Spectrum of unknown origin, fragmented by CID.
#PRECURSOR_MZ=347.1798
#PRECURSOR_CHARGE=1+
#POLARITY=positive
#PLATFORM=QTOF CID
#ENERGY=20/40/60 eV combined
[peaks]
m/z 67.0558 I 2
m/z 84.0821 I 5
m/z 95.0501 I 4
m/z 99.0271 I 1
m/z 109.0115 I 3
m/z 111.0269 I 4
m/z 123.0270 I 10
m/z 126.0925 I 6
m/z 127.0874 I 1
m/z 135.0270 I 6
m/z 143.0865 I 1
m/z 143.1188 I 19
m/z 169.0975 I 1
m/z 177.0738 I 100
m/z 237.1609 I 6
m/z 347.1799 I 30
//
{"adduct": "[M+H]+", "formula": "C19H26N2O2S", "smiles": "CC(=O)N1CCC(NC(=O)C2(Sc3ccccc3)CCCC2)CC1"}
